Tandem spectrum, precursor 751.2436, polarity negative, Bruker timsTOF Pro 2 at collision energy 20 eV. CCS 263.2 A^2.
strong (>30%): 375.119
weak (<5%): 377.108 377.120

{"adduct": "[2M-H]-", "neutral_mass": "376.1257", "formula": "C19H21FN2O3S"}
